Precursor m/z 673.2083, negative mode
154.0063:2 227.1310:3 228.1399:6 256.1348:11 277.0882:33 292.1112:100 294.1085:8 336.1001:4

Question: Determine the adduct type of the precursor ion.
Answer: [2M-H]-
Question: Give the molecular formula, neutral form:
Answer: C17H20ClNO4
Question: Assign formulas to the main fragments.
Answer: 336.1001 C17H19ClNO4-; 292.1112 C16H19ClNO2-; 256.1348 C16H18NO2-; 228.1399 C15H18NO-
Question: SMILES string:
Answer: COc1ccc(C(NC(=O)C2CCC=CCC2)C(=O)O)cc1Cl
Question: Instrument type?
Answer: Bruker timsTOF Pro 2
Question: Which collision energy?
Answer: 40 eV
Question: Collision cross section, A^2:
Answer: 258.7
